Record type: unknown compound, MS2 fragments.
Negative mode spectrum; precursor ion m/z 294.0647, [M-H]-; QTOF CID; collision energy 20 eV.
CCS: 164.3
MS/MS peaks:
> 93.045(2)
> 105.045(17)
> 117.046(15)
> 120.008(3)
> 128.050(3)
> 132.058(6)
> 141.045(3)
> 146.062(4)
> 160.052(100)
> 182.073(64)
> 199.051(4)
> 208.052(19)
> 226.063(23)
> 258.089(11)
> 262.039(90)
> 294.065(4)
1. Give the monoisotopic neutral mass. 295.0724
2. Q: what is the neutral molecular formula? C13H14ClN3O3
3. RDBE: 8
4. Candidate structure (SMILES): COC1CC(c2ncc[nH]2)N(C(=O)c2ccoc2Cl)C1
